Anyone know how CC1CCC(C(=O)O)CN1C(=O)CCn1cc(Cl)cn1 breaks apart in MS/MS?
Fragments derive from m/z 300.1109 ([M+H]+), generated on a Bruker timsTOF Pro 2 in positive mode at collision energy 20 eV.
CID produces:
msms = [(126.0917, 5, "C7H12NO+"), (144.1014, 9, "C7H14NO2+"), (152.1068, 4, "C9H14NO+"), (157.0166, 86, "C6H6ClN2O+"), (180.1024, 24, "C10H14NO2+"), (198.1129, 100, "C10H16NO3+"), (300.1117, 18, "C13H19ClN3O3+")]
